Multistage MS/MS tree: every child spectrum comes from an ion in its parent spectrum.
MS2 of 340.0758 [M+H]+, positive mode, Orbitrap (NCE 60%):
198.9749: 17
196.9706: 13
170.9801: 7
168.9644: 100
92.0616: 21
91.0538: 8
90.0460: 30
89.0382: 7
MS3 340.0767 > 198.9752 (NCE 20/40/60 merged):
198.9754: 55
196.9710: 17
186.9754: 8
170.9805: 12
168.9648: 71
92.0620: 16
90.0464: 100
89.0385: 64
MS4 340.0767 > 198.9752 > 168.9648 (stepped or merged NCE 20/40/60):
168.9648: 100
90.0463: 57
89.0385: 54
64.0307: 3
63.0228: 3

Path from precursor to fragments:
C13H19BrN5O+ -(C5H11N5)-> C8H8BrO+ -(CH2O)-> C7H6Br+
Question: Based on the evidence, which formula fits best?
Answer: C13H18BrN5O
Question: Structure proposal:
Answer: CCCCn1nnc(NCc2cc(Br)ccc2OC)n1
